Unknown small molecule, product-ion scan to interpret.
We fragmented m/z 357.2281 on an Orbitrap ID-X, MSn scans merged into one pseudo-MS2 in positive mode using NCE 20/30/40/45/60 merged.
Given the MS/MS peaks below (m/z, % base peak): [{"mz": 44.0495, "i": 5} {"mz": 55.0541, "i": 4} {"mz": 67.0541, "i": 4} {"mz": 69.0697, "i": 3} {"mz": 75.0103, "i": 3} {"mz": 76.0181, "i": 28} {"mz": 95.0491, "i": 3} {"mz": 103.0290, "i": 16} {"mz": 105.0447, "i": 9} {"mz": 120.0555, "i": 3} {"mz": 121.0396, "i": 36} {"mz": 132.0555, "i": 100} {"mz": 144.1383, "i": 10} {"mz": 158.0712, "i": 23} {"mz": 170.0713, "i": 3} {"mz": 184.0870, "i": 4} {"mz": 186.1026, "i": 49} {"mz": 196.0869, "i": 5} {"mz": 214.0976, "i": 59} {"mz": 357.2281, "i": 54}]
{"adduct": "[M+H]+", "neutral_mass": "356.2212", "precursor_ion": "C20H29N4O2+", "fragments": "214.0976 C12H12N3O+; 186.1026 C11H12N3+; 132.0555 C7H6N3+", "formula": "C20H28N4O2", "rdbe": "9", "groups": "amide, nitrile, pyridine, piperidine", "smiles": "CC(C)C1CN(C(=O)C2CCN(c3ccc(C#N)cn3)CC2)CCCO1"}
